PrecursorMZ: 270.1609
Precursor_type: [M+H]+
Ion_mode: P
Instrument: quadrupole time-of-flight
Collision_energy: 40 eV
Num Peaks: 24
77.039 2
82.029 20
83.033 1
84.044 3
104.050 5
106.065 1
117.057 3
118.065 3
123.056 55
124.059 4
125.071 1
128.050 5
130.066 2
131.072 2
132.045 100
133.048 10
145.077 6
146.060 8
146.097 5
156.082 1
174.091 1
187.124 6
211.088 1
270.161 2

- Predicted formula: C16H19N3O
- Functional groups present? amide; benzene ring; pyrazole
- Top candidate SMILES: c1c(C(=O)N2CCCCc3ccccc32)c(C)nn1C
- What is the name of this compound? 1-(1,3-dimethyl-1H-pyrazole-4-carbonyl)-2,3,4,5-tetrahydro-1H-1-benzazepine
